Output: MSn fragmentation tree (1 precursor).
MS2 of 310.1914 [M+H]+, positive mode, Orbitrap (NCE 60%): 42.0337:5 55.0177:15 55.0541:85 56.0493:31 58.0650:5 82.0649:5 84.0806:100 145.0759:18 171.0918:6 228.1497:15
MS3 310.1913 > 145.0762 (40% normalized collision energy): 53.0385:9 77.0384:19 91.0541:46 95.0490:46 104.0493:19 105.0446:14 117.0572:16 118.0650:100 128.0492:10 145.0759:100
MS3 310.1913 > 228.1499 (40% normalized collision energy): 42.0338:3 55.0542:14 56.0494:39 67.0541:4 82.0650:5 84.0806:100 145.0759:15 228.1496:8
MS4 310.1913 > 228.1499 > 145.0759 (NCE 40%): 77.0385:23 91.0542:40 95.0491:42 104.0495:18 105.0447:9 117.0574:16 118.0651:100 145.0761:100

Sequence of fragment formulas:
C19H24N3O+ -(C10H15NO)-> C9H9N2+
C19H24N3O+ -(C5H6O)-> C14H18N3+ -(C5H9N)-> C9H9N2+
Based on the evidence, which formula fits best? C19H23N3O. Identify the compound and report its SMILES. O=C(C1CCC1)N1CCC(c2cnn(-c3ccccc3)c2)CC1. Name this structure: 1-CYCLOBUTANECARBONYL-4-(1-PHENYL-1H-PYRAZOL-4-YL)PIPERIDINE.
